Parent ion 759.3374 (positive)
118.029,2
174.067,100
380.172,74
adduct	[2M+H]+
neutral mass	379.1644
formula	C20H21N5O3
smiles	CCn1nnc2cc(C(=O)N3CC(C(=O)N(C)C)Oc4ccccc43)ccc21
instrument	Bruker timsTOF Pro 2
collision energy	40 eV
ccs	256.3
